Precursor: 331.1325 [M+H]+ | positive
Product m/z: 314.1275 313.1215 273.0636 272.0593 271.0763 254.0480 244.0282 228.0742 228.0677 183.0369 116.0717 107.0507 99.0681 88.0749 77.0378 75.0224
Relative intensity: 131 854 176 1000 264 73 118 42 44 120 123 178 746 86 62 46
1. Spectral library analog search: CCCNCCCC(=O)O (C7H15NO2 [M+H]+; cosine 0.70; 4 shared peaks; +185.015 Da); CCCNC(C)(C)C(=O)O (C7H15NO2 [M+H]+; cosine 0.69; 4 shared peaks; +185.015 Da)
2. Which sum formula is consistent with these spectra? C14H22N2O5S
3. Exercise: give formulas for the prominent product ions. 313.1215 C14H21N2O4S+, 272.0593 C11H14NO5S+, 271.0763 C11H15N2O4S+, 107.0507 C7H7O+, 99.0681 C5H9NO+
4. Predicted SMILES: CC(C)NS(=O)(=O)c1ccc(OCC(=O)NCCCO)cc1
5. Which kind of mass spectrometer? Bruker timsTOF Pro 2
6. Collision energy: 20/40/60 eV combined
7. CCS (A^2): 178.7
